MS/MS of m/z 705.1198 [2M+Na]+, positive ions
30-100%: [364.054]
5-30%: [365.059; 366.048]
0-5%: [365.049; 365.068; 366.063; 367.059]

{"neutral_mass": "341.0657", "formula": "C17H15N3OS2", "instrument": "Bruker timsTOF Pro 2", "collision_energy": "40 eV", "ccs": "285.8"}
